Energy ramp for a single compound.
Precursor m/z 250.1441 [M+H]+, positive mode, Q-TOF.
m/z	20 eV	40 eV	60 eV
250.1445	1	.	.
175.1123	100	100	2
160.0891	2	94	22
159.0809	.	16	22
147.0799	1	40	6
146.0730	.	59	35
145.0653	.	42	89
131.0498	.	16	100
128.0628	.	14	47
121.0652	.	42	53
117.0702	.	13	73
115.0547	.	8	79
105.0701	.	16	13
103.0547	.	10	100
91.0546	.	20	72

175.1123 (C12H15O+) rules the low-energy spectrum, and 131.0498 (C9H7O+) rules the high-energy one.
fragments: 175.1123 C12H15O+; 160.0891 C11H12O+; 159.0809 C11H11O+; 147.0799 C10H11O+; 146.0730 C10H10O+; 145.0653 C10H9O+; 131.0498 C9H7O+; 128.0628 C10H8+
formula: C14H19NO3
name: 2-hydroxy-N-[(6-methoxy-1,2,3,4-tetrahydronaphthalen-1-yl)methyl]acetamide
smiles: C(NC(=O)CO)C1CCCc2cc(OC)ccc21
